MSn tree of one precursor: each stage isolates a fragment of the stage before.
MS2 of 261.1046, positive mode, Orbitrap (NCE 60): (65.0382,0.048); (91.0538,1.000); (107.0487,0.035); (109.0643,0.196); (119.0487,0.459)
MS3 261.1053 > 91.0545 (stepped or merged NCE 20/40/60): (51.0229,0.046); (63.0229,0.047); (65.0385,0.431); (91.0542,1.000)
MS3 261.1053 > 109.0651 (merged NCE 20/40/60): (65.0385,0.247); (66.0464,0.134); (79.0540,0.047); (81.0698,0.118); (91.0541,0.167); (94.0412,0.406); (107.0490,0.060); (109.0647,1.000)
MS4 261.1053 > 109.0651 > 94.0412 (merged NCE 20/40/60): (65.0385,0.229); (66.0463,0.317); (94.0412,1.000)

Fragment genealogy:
C14H17N2OS+ -(C7H10N2OS)-> C7H7+
adduct: [M+H]+
formula: C14H16N2OS
smiles: Cc1ccccc1C(=O)Nc1ncc(C(C)C)s1
